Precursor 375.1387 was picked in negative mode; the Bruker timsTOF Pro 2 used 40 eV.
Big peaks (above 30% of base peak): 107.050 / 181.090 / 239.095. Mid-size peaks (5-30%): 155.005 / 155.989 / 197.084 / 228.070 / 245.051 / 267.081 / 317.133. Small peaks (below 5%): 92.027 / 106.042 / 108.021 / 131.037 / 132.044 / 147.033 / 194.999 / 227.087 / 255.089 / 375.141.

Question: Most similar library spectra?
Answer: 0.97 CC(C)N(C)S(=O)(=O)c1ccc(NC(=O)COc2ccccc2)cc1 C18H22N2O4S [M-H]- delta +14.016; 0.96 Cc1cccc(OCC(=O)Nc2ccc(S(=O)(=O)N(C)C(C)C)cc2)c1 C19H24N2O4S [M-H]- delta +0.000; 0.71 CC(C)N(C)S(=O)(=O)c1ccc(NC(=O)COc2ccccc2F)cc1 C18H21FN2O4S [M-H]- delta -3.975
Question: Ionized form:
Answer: [M-H]-
Question: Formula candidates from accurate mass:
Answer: C19H24N2O4S (+0.8 ppm), C13H30Cl2N4O2S (-1.8 ppm), C14H31Cl2N2O3P (+2.8 ppm), C16H31ClF2OS2 (-3.5 ppm); 107 CHNOPSFCl formulas within 10 ppm
Question: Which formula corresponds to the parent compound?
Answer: C19H24N2O4S
Question: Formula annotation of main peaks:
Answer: 317.133 C17H21N2O2S-; 239.095 C15H13NO2-; 107.050 C7H7O-
Question: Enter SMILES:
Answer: Cc1ccccc1OCC(=O)Nc1ccc(S(=O)(=O)N(C)C(C)C)cc1
